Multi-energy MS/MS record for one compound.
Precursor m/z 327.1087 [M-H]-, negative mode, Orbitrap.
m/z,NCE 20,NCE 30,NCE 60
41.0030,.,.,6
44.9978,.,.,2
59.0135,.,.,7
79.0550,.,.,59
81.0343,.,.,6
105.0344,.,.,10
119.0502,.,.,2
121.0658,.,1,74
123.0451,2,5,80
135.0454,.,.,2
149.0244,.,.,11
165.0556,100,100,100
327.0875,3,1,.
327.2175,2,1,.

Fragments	165.0556 C9H9O3-; 149.0244 C8H5O3-; 123.0451 C7H7O2-; 121.0658 C8H9O-; 79.0550 C6H7-
Formula	C15H20O8
Smiles	CC(=O)c1c(C)cc(OC2OC(CO)C(O)C(O)C2O)cc1O
